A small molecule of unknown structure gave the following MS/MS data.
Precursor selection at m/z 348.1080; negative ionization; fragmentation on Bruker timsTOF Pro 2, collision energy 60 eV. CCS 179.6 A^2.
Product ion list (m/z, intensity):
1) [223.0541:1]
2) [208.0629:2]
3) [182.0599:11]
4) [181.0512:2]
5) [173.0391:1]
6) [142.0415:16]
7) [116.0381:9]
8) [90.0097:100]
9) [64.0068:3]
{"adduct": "[M-H]-", "formula": "C16H14F3N5O", "name": "4-(5-amino-4-cyano-1H-pyrazol-1-yl)-N-(prop-2-en-1-yl)-N-(2,2,2-trifluoroethyl)benzamide", "smiles": "c1cc(-n2ncc(C#N)c2N)ccc1C(=O)N(CC=C)CC(F)(F)F"}
